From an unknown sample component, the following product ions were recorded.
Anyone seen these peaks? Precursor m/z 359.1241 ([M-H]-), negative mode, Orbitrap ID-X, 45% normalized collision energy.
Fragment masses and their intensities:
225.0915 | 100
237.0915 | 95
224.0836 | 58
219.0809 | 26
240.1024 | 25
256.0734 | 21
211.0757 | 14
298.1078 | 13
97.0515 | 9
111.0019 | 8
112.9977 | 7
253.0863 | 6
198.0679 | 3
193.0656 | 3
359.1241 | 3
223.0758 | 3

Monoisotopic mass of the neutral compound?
360.1321
What's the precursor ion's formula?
C18H19N2O6-
Dominant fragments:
237.0915 C16H13O2-, 225.0915 C15H13O2-, 224.0836 C15H12O2-
Note: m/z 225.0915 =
C15H13O2-
Which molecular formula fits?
C18H20N2O6
Rings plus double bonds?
10
Give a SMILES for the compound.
NC(Cc1ccc(O)c(-c2cc(CC(N)C(=O)O)ccc2O)c1)C(=O)O
Name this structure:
L,L-dityrosine
